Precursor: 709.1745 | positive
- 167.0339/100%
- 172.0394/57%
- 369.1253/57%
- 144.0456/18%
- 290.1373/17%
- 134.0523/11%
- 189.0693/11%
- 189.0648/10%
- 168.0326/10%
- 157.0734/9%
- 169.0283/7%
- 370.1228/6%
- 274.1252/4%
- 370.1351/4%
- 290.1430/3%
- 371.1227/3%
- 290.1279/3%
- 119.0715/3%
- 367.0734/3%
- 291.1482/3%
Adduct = [2M+H]+
Formula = C19H15FN2O2S
Precursor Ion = C38H31F2N4O4S2+
Fragments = 172.0394 C10H6NO2+
Smiles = O=C(NC1CCSc2ccc(F)cc21)c1cc2ccccc2c(=O)[nH]1
Instrument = Bruker timsTOF Pro 2
Collision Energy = 60 eV
Ccs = 269.4
